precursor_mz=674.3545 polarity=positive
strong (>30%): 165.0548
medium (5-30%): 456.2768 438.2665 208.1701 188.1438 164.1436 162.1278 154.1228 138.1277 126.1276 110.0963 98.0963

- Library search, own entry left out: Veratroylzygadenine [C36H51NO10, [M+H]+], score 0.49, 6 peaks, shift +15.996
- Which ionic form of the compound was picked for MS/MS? [M+H]+
- What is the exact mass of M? 673.3462
- Neutral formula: C36H51NO11
- Ion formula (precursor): C36H52NO11+
- Chemical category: Lipids and lipid-like molecules > Steroids and steroid derivatives > Steroidal alkaloids
- Which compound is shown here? veratridine
- Write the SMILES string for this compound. COc1ccc(C(=O)OC2CCC3(C)C4CCC5C6(O)CC(O)C7(O)C(CN8CC(C)CCC8C7(C)O)C6(O)CC53OC24O)cc1OC
- Instrument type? Orbitrap ID-X
- Energy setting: 60% (normalized)
